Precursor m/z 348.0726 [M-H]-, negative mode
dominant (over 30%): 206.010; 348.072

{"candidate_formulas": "C14H17F2NO5S (+0.9 ppm), C10H16F4N3O4P (-4.5 ppm), C9H20FN3O6S2 (+6.1 ppm), C8H15F4N7S2 (+9.2 ppm); 96 CHNOPSFCl formulas within 10 ppm", "formula": "C14H17F2NO5S", "name": "4-[(2,3-difluoro-4-methylbenzenesulfonamido)methyl]oxane-4-carboxylic acid", "smiles": "Cc1ccc(S(=O)(=O)NCC2(C(=O)O)CCOCC2)c(F)c1F", "instrument": "Bruker timsTOF Pro 2", "collision_energy": "20 eV", "ccs": "174.3"}
